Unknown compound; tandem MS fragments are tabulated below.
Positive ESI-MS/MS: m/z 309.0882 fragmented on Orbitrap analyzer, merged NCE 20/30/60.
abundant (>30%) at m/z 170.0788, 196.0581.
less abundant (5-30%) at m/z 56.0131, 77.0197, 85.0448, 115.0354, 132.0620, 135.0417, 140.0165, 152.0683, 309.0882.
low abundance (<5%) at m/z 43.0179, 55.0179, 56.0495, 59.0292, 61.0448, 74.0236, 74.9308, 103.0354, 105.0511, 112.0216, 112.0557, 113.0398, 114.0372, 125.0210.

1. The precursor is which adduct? [M+H]+
2. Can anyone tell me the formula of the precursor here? C12H16F3N2O2S+
3. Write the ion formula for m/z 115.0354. C6H5F2+
4. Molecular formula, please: C12H15F3N2O2S
5. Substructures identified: alcohol, urea, piperidine, thiophene, trifluoromethyl
6. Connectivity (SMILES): Cc1cscc1NC(=O)N1CCC(O)(C(F)(F)F)CC1
